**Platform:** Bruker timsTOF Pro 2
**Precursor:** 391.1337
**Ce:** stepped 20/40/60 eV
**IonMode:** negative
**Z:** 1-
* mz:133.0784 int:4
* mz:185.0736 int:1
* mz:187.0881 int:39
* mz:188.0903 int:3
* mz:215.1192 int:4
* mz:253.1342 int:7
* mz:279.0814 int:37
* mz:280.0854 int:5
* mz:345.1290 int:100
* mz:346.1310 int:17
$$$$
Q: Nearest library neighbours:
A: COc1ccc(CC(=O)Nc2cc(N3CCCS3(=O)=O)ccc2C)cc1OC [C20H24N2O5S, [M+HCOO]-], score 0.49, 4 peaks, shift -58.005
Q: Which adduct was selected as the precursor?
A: [M+HCOO]-
Q: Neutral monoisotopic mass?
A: 346.1351
Q: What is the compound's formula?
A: C18H22N2O3S
Q: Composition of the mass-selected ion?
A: C19H23N2O5S-
Q: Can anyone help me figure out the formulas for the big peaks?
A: 345.1290 C18H21N2O3S-, 279.0814 C13H15N2O3S-, 187.0881 C11H11N2O-
Q: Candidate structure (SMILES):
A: Cc1ccc(NC(=O)C2CC3C=CC2C3)cc1N1CCCS1(=O)=O
